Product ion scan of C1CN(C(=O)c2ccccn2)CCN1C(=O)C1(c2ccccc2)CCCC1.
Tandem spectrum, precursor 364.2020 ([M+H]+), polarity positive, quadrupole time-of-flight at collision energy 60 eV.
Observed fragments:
[78.035 11 C5H4N+; 91.055 100 C7H7+; 105.045 5 C6H5N2+; 106.029 4 C6H4NO+; 145.102 7 C11H13+; 149.072 7 C8H9N2O+]
CCS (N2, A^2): 182.3
